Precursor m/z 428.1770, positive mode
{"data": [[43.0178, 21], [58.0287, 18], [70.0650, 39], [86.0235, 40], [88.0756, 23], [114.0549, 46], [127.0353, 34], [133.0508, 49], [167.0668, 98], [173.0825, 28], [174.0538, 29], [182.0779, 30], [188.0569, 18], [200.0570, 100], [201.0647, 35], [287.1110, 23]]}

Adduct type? [M]+. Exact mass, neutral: 428.1772. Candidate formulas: C21H22F2N6O2 (+0.7 ppm), C18H23F3N6O3 (-1.9 ppm), C11H28F3N6O6P (+3.6 ppm), C16H25FN8O3S (+4.9 ppm); 84 CHNOPSFCl formulas within 5 ppm. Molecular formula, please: C21H22F2N6O2. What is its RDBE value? 13. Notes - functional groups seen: alcohol, urea, benzene ring, pyrrolidine, pyrazole, pyrimidine, aryl fluoride. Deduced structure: O=C(Nc1cnn2ccc(N3CCCC3c3cc(F)ccc3F)nc12)N1CCC(O)C1. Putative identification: Larotrectinib. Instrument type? Orbitrap ID-X. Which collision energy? NCE 60%.
